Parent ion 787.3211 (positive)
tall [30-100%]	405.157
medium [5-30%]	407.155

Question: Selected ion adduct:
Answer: [2M+Na]+
Question: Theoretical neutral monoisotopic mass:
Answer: 382.1675
Question: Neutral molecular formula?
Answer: C17H26N4O4S
Question: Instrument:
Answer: Bruker timsTOF Pro 2
Question: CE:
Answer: 60 eV
Question: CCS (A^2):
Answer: 257.7
